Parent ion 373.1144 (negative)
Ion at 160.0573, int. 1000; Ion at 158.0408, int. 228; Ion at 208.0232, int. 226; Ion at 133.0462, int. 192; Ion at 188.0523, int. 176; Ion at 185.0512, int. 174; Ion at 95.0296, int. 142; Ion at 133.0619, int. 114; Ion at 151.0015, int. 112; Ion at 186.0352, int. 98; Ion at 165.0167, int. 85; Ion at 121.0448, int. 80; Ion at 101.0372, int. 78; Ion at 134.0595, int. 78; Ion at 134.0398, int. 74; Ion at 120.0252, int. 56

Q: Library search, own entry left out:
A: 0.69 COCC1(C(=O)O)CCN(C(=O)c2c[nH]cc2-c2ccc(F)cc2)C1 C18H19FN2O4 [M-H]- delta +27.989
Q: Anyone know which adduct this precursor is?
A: [M-H]-
Q: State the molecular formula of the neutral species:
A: C18H19FN4O2S
Q: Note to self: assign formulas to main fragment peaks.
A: 133.0619 C7H7N3-, 95.0296 C6H4F-
Q: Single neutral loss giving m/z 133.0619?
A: C11H11FNO2S
Q: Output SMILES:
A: CCc1nn(C)cc1NC(=O)Cn1c(-c2ccc(F)cc2)c(C)sc1=O
Q: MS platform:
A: Bruker timsTOF Pro 2
Q: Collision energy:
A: 60 eV
Q: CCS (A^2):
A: 192.0
